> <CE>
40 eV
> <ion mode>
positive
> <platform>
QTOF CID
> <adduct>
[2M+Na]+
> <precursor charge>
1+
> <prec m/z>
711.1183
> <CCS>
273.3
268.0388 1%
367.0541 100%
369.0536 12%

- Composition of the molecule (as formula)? C17H16N2O2S2
